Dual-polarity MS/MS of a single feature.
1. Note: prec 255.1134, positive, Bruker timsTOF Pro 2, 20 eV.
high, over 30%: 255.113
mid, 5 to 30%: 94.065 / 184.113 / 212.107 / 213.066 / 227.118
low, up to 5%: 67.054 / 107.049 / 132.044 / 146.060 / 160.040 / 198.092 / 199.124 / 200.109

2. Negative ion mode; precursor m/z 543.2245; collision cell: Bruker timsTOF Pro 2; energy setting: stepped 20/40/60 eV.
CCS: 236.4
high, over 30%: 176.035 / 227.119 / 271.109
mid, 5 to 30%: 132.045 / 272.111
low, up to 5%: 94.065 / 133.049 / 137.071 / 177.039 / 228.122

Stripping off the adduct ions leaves 272.1167 from 255.1134 as [M+H-H2O]+, 272.1159 from 543.2245 as [2M-H]-.
formula: C15H16N2O3
fragments: from the [M+H-H2O]+ precursor, 227.118 C14H15N2O+, 213.066 C12H9N2O2+, 212.107 C14H14NO+, 184.113 C13H14N+, 94.065 C6H8N+
smiles: Cc1ccc(NC(=O)C2(C#N)CCCC2)cc1C(=O)O
